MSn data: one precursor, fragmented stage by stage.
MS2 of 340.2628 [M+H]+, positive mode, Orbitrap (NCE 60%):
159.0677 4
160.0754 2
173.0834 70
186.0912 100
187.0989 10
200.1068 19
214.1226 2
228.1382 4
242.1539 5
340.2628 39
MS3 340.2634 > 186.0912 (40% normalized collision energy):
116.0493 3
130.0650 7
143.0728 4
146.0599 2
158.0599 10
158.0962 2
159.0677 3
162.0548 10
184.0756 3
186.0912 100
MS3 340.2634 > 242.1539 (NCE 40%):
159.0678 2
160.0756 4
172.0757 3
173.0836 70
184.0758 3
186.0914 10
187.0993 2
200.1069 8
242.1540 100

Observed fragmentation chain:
C23H34NO+ -(C11H22)-> C12H12NO+
C23H34NO+ -(C7H14)-> C16H20NO+
Formula	C23H33NO
Name	Evocarpine
Smiles	c1ccc2c(=O)cc(CCCCCCCC=CCCCC)n(C)c2c1
Reported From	Tetradium ruticarpum
